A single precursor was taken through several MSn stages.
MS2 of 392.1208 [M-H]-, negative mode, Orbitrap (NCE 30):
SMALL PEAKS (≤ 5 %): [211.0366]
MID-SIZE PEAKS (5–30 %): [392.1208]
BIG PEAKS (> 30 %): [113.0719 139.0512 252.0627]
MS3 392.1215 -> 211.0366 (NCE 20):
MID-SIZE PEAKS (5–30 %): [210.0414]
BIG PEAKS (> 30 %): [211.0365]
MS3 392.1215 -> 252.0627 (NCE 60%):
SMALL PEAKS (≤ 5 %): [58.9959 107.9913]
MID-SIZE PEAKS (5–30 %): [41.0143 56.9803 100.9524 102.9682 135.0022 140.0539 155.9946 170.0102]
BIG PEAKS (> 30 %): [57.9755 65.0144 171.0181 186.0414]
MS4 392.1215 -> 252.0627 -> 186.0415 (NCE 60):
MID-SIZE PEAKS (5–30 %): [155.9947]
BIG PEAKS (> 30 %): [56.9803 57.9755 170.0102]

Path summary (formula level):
C17H22N5O2S2- -(C6H8N2O2)-> C11H14N3S2-
Formula: C17H23N5O2S2
Class: Carboxylic acids and derivatives / Amino acids, peptides, and analogues
Smiles: Cc1nc(NC(=O)N2CCCC2C(N)=O)sc1-c1csc(C(C)(C)C)n1
Name: A66
